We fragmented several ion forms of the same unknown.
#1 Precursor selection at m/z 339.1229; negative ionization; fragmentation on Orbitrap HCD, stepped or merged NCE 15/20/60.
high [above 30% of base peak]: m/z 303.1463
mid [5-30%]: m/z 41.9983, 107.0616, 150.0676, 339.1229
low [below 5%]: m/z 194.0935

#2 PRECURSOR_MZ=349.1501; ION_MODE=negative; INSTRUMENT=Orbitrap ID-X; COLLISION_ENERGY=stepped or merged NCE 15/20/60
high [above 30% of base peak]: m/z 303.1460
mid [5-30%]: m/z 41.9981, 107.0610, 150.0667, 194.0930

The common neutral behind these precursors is 304.1535 from 339.1229 as [M+Cl]-; 304.1519 from 349.1501 as [M+HCOO]-.
1. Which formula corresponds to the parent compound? C15H20N4O3
2. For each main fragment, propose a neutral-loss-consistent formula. from the [M+HCOO]- precursor, 303.1460 C15H19N4O3-; 194.0930 C9H12N3O2-; 150.0667 C7H8N3O-; 107.0610 C6H7N2-; 41.9981 CNO-
3. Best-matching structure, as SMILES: Cc1noc(C)c1CNC(=O)c1n[nH]c2c1CC(C)OC2C
